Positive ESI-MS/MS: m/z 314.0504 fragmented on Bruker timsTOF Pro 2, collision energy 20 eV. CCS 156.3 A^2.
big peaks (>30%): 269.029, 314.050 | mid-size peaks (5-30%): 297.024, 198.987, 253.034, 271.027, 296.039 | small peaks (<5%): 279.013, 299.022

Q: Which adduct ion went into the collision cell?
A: [M+H]+
Q: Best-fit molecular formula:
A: C12H16BrN3O2
Q: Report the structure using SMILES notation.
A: Cc1cnc(N2CCCC(O)(C(N)=O)C2)c(Br)c1
